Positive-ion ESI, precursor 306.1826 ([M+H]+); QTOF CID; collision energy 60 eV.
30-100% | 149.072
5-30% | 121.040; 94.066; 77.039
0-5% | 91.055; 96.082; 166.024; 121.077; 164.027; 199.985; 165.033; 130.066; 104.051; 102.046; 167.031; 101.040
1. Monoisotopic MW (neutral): 305.1739
2. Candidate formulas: C16H23N3O3 (+4.5 ppm), C14H25F2N3S (+5.2 ppm), C11H24ClN7O (+7.3 ppm); 17 CHNOPSFCl formulas within 10 ppm
3. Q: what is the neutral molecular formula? C16H23N3O3
4. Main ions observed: 149.072 C8H9N2O+; 121.040 C6H5N2O+; 94.066 C6H8N+; 91.055 C7H7+; 77.039 C6H5+
5. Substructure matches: carboxylic acid, amide, piperidine, pyrazole
6. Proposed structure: O=C(O)CCC1CCCN(C(=O)c2n[nH]c3c2CCCC3)C1
7. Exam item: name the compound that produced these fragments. 3-[1-(4,5,6,7-tetrahydro-1H-indazole-3-carbonyl)piperidin-3-yl]propanoic acid
